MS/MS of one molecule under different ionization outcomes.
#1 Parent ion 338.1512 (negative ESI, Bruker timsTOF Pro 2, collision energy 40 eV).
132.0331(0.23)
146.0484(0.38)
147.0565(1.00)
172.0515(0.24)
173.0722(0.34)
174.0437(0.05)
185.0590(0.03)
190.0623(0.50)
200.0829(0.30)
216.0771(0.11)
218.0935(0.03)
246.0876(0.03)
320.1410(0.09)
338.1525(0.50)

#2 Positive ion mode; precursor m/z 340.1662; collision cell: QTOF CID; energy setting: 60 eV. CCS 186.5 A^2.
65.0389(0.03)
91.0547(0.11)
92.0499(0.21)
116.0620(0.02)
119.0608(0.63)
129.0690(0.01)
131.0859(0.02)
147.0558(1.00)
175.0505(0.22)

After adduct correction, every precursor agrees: 339.1585 from 338.1512 as [M-H]-, 339.1589 from 340.1662 as [M+H]+.
Question: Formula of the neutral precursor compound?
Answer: C19H21N3O3
Question: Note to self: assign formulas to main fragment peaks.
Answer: from the [M-H]- precursor, 200.0829 C11H10N3O-, 190.0623 C9H8N3O2-, 172.0515 C9H6N3O-, 147.0565 C8H7N2O-, 146.0484 C8H6N2O-
Question: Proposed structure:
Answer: CC(NC(=O)c1ccc2[nH]c(=O)n(C)c2c1)C(O)Cc1ccccc1
